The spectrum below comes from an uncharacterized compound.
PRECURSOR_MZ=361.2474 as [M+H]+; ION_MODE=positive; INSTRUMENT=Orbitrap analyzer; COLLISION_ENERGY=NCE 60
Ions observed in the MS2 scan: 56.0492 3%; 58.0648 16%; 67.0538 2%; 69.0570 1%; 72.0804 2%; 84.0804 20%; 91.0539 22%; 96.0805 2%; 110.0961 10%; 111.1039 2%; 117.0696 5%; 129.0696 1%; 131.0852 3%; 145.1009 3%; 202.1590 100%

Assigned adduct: [M+H]+. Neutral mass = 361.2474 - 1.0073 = 360.2401 Da.
Mass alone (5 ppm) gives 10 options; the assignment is C21H32N2O3, error -3.2 ppm, RDBE 7.
Top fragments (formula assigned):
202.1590 C14H20N+, loss of C7H13NO3
117.0696 C9H9+, loss of C12H24N2O3
110.0961 C7H12N+, loss of C14H21NO3
91.0539 C7H7+, loss of C14H26N2O3; benzyl/tropylium
84.0804 C5H10N+, loss of C16H23NO3; tetrahydropyridinium (piperidine type)
58.0648 C3H8N+, loss of C18H25NO3
The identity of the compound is CCC(C)C(NC(=O)C(C)N1CCC(Cc2ccccc2)CC1)C(=O)O, formula C21H32N2O3.
